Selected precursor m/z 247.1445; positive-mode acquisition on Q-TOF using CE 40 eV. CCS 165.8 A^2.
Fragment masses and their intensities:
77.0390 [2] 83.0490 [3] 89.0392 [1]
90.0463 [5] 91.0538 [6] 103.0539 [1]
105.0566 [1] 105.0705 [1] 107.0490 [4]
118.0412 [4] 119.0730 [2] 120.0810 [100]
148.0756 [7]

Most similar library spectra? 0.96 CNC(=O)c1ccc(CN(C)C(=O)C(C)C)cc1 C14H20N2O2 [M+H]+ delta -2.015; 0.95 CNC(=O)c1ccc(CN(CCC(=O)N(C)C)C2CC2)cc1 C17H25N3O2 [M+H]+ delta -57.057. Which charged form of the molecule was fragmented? [M+H]+. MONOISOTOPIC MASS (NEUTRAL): 246.1368. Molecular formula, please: C14H18N2O2. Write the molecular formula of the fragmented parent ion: C14H19N2O2+. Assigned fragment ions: 148.0756 C9H10NO+; 120.0810 C8H10N+; 118.0412 C8H6O+; 107.0490 C7H7O+; 91.0538 C7H7+; 90.0463 C7H6+. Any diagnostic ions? 91.0538 = benzyl/tropylium; 77.0390 = phenyl. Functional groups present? amide, benzene ring. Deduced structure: CNC(=O)c1ccc(CNC(=O)C2CC2C)cc1.
